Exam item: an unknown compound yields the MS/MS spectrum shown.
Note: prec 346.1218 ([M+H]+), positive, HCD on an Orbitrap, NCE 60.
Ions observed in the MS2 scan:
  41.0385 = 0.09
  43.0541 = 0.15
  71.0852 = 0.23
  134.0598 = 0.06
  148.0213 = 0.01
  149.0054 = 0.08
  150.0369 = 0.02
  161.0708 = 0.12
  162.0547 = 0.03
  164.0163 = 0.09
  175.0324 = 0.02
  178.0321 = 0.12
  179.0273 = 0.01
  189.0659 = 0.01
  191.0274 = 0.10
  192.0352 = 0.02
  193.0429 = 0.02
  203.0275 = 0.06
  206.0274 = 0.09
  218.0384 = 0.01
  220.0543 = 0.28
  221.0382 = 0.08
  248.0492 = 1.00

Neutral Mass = 345.1147
Formula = C17H19N3O3S
Smiles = CCC(CC)C(=O)Nc1nc(-c2ccc3c(c2)NC(=O)CO3)cs1
